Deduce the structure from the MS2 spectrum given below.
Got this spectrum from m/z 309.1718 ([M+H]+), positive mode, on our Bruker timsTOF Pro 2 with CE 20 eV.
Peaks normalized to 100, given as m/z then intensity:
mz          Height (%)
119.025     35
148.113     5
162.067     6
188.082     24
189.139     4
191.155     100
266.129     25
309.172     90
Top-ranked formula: C18H20N4O. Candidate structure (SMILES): Cc1ccc(C)c(N2CCN(C(=O)c3c[nH]c(C#N)c3)CC2)c1.
